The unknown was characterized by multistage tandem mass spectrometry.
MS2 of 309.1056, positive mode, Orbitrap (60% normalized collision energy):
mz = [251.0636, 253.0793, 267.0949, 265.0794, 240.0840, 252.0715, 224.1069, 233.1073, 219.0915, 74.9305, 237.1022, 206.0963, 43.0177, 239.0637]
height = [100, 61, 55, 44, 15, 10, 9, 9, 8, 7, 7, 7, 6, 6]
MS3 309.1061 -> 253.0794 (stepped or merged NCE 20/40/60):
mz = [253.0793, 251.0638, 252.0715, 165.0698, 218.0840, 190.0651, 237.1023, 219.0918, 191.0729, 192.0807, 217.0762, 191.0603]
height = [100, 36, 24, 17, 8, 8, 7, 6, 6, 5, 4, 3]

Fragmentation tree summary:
C18H17N2OS+ -(C3H4O)-> C15H13N2S+
ADDUCT	[M+H]+
FORMULA	C18H16N2OS
SMILES	C(#N)c1c(SCC(C)=O)nc2c(c1-c1ccccc1)CCC2
